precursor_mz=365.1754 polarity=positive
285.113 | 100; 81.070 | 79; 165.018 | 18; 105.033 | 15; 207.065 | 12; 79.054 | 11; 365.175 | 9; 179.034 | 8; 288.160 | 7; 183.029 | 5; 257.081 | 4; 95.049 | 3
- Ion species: [M+H]+
- Candidate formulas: C17H30Cl2N2O2 (-0.9 ppm), C20H25FO5 (-1.3 ppm), C23H24O4 (+1.8 ppm); 34 CHNOPSFCl formulas within 5 ppm
- Top-ranked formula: C23H24O4
- What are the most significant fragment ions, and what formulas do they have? 285.113 C17H17O4+, 257.081 C15H13O4+, 105.033 C7H5O+, 95.049 C6H7O+, 81.070 C6H9+, 79.054 C6H7+
- Motif-indicating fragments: 105.033 = benzoyl
- Translate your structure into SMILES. CC12CCC3C1C(c1c(cc(O)c(C(=O)c4ccccc4)c1O)O2)C3(C)C
- What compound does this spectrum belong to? Clusiacyclol A
- Organisms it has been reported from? Clusia multiflora
- Which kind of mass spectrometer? Orbitrap ID-X
- Energy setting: NCE 15/20/60 merged
